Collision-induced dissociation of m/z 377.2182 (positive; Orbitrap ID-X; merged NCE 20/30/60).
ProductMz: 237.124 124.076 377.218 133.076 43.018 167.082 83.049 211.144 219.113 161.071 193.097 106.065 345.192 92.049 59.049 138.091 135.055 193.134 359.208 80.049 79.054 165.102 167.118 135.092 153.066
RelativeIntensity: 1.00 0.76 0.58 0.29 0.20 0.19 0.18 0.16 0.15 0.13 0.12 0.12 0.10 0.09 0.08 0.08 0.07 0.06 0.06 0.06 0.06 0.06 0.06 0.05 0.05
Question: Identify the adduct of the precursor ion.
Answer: [M+H]+
Question: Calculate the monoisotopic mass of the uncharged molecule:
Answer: 376.2111
Question: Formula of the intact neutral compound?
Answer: C19H28N4O4
Question: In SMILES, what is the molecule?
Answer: COCCn1nc2c(c1C(=O)NCCc1nc(C)oc1C)CC(C)OC2C
